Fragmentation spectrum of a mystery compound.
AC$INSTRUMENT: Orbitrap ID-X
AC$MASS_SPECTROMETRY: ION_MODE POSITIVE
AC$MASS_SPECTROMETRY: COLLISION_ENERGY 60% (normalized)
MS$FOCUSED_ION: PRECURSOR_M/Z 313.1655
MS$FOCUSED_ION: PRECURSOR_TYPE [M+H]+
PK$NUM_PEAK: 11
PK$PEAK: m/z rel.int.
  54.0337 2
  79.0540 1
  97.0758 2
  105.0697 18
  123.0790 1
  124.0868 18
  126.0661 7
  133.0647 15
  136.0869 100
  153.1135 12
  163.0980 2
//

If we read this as [M+H]+, the neutral should be 313.1655 - 1.0073 = 312.1582 Da.
Formula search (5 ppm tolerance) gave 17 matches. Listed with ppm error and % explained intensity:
C17H20N4O2 -1.3 ppm, 100%
C12H21ClN8 +1.5 ppm, 96%
C10H20N10S -3.5 ppm, 87%
C10H17FN10O +3.7 ppm, 100%
C14H21FN4O3 -5.0 ppm, 100%
Coverage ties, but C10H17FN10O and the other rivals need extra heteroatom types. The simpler C17H20N4O2 is right (-1.3 ppm; RDBE 10).
Breaking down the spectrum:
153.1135 C7H13N4+, loss of C10H8O2
136.0869 C7H10N3+, loss of C10H11NO2
133.0647 C9H9O+, loss of C8H12N4O
124.0868 C6H10N3+, loss of C11H11NO2
105.0697 C8H9+, loss of C9H12N4O2
Matched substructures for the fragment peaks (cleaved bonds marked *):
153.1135 *NCCc1nnc2n1CCC2
136.0869 *CCc1nnc2n1CCC2
133.0647 *C1CCOc2ccccc21
124.0868 *Cc1nnc2n1CCC2
Hence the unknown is O=C(NCCc1nnc2n1CCC2)C1CCOc2ccccc21, corresponding to C17H20N4O2.
